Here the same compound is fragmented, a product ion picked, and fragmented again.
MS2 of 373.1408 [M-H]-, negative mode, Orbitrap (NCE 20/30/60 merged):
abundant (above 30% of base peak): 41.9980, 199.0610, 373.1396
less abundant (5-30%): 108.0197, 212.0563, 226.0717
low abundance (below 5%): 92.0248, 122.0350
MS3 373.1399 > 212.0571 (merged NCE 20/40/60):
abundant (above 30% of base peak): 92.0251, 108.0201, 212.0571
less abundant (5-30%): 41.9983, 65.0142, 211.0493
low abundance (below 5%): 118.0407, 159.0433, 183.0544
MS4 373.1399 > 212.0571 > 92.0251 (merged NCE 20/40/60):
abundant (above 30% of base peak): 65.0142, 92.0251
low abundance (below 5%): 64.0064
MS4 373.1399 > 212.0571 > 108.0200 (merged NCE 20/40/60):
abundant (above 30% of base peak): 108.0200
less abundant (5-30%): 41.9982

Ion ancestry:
C20H17N6O2- -(C10H11NO)-> C10H6N5O- -(C6H4N2O)-> C4H2N3-
Question: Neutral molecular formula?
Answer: C20H18N6O2
Question: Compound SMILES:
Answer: Cc1ccc(C)c(NC(=O)Cn2cnc(-c3noc(-c4ccncc4)n3)c2)c1
